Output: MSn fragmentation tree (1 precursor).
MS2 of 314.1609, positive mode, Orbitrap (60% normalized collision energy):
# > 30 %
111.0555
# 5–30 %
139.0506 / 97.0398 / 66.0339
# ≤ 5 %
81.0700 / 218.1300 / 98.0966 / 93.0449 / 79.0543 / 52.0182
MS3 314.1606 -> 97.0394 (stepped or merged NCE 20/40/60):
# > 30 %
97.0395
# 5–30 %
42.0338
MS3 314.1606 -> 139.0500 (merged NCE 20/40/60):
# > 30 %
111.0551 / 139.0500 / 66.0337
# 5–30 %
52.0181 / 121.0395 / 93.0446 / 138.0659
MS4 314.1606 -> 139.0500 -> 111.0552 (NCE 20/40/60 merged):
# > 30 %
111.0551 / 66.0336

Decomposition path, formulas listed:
C16H20N5O2+ -(C12H15N3O)-> C4H5N2O+
1. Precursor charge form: [M+H]+
2. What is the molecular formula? C16H19N5O2
3. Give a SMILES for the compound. Cc1cnc(C(=O)N2CCC(COc3ncccn3)CC2)cn1
